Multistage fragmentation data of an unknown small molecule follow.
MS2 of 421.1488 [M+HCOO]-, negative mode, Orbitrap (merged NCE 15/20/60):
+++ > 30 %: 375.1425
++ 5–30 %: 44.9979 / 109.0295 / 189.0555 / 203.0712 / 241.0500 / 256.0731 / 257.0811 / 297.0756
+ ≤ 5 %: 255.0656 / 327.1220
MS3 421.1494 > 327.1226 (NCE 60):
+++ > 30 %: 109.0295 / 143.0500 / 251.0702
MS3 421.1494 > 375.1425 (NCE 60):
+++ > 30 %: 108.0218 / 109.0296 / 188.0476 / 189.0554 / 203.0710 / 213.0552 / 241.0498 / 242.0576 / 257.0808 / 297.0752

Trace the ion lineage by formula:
C21H25O9- -(C2H6O4)-> C19H19O5-
C21H25O9- -(CH2O2)-> C20H23O7-
Q: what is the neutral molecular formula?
C20H24O7
Ontology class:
9,9p-dihydroxyaryltetralin lignans
Compound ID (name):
Cycloolivil
Molecular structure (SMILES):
c12cc(O)c(OC)cc1CC(O)(CO)C(CO)C2c1ccc(O)c(OC)c1
Which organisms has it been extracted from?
Cerbera manghas, Olea capensis, Stereospermum kunthianum and 10 more
